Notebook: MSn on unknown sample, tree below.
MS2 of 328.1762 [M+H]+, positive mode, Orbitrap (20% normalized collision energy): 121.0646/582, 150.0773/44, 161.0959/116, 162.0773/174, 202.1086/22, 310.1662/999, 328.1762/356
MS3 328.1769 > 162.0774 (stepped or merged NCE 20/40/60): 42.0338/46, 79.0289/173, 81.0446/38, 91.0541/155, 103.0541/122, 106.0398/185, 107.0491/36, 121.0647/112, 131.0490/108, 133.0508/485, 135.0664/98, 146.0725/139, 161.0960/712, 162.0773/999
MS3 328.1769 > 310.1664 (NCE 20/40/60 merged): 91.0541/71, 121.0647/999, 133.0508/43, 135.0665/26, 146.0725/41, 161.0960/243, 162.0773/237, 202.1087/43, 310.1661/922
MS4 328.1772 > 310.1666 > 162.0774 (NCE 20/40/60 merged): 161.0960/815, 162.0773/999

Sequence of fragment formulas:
C17H22N5O2+ -(C10H14O2)-> C7H8N5+
C17H22N5O2+ -(H2O)-> C17H20N5O+ -(C10H12O)-> C7H8N5+
formula: C17H21N5O2
smiles: COc1ccc(CC(C)(O)CNc2ncnc3c2ncn3C)cc1
